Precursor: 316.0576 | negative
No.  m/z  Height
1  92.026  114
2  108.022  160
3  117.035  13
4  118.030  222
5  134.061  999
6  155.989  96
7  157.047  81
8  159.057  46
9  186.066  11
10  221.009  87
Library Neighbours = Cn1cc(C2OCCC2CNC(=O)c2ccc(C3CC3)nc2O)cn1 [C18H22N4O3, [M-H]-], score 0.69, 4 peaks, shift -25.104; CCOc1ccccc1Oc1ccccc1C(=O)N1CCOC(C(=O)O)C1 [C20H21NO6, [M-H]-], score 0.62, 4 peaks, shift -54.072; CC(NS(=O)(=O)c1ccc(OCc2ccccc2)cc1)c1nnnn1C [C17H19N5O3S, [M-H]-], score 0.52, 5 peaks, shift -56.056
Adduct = [M-H]-
Formula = C12H13F2N3O3S
Smiles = Cn1cc(NS(=O)(=O)c2ccc(OCC(F)F)cc2)cn1
Instrument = Bruker timsTOF Pro 2
Collision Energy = 40 eV
Ccs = 172.4
